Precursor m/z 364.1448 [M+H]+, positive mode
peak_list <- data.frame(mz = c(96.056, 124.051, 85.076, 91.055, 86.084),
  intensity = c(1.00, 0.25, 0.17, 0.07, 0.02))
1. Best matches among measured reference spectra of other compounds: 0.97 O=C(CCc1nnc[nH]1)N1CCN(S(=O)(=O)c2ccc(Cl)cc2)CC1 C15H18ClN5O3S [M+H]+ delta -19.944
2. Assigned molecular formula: C16H21N5O3S
3. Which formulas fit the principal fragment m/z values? 124.051 C5H6N3O+, 96.056 C4H6N3+, 91.055 C7H7+, 85.076 C4H9N2+
4. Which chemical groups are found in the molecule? amide; sulfonamide; benzene ring; piperazine
5. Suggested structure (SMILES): Cc1ccc(S(=O)(=O)N2CCN(C(=O)CCc3nnc[nH]3)CC2)cc1
6. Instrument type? Bruker timsTOF Pro 2
7. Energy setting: 60 eV
8. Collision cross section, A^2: 180.4
